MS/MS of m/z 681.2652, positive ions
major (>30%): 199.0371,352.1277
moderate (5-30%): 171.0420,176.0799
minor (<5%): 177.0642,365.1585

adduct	[2M+Na]+
formula	C17H19N3O4
fragments	352.1277 C17H19N3NaO4+, 199.0371 C10H8NaO3+, 176.0799 C7H11N3NaO+, 171.0420 C9H8NaO2+
smiles	CCCc1cc(C(=O)NC(C(=O)O)c2ccc3c(c2)CCO3)[nH]n1
instrument	Bruker timsTOF Pro 2
collision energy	stepped 20/40/60 eV
ccs	267.6
